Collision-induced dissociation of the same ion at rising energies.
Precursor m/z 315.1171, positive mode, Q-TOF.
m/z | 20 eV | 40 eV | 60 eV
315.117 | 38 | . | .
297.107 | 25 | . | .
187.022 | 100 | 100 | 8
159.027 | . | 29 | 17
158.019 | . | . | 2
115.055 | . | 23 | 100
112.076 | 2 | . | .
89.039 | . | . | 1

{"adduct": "[M+H]+", "formula": "C17H18N2O2S", "smiles": "CN1CCCC(NC(=O)c2cscc2-c2ccccc2)C1=O"}
